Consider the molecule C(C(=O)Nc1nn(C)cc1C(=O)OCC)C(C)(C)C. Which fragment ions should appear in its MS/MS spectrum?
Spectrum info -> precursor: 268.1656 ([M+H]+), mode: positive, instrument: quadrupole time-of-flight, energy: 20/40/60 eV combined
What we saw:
(99.081 66),(124.051 1000),(142.062 65),(148.051 27),(170.093 519),(222.125 120),(268.167 26)
Ion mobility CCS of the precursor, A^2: 164.3
